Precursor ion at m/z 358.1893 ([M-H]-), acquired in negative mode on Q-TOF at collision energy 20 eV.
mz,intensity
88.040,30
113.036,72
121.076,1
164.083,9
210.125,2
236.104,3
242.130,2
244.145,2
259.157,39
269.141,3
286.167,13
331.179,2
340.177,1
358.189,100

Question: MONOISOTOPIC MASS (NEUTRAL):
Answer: 359.1957
Question: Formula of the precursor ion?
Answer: C18H24N5O3-
Question: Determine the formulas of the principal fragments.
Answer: 286.167 C15H20N5O-, 164.083 C8H10N3O-, 113.036 C4H5N2O2-
Question: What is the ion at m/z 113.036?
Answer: C4H5N2O2-
Question: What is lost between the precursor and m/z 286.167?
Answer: C3H4O2
Question: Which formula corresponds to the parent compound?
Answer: C18H25N5O3
Question: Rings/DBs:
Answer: 9
Question: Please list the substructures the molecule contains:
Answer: amide, methoxy, pyrazole
Question: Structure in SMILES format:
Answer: COCc1nc(C2CCCCCN2C(=O)c2[nH]nc3c2CCCC3)no1
